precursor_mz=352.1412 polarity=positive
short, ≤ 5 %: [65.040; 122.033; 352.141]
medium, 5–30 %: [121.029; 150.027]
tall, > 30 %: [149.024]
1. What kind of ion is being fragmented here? [M+H]+
2. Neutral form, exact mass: 351.1331
3. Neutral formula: C18H17N5O3
4. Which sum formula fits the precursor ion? C18H18N5O3+
5. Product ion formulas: 149.024 C8H5O3+, 121.029 C7H5O2+
6. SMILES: CC(C)n1nnnc1-c1ccccc1NC(=O)c1ccc2c(c1)OCO2
7. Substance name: N-{2-[1-(propan-2-yl)-1H-1,2,3,4-tetrazol-5-yl]phenyl}-1,3-dioxaindane-5-carboxamide
8. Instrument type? Bruker timsTOF Pro 2
9. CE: 20/40/60 eV combined
10. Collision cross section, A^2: 183.0
